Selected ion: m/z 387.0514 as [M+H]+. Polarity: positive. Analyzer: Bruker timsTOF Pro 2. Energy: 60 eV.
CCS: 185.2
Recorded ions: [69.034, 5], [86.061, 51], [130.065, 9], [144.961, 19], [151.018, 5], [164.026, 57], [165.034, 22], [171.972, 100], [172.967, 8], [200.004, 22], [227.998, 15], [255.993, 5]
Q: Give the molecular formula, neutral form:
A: C16H16Cl2N2O5
Q: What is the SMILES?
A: O=C(O)C1CN(C(=O)C2CCN(c3cc(Cl)ccc3Cl)C2=O)CCO1
